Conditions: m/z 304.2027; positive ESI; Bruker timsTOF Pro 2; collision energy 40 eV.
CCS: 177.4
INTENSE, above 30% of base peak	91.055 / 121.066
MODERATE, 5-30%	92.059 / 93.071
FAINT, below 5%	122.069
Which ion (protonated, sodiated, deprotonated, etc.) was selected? [M+H]+
Monoisotopic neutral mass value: 303.1947
Precursor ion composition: C17H26N3O2+
Product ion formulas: 121.066 C8H9O+; 93.071 C7H9+; 91.055 C7H7+
Calculated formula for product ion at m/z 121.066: C8H9O+
Single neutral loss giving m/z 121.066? C9H17N3O
Key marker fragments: 91.055 = benzyl/tropylium
Molecular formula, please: C17H25N3O2
Note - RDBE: 7
Annotated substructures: methoxy, secondary amine, benzene ring
Q: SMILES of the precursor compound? COc1ccccc1CNC(C)(C)c1noc(C(C)(C)C)n1
